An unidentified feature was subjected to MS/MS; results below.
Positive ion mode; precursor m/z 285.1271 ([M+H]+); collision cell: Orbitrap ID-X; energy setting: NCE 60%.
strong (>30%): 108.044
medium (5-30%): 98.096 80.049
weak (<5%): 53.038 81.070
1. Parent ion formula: C13H21N2O3S+
2. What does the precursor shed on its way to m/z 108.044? C7H15NO2S
3. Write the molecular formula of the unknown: C13H20N2O3S
4. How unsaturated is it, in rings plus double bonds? 5
5. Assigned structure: Cc1[nH]ccc1C(=O)N1CCCC(S(C)(=O)=O)CC1
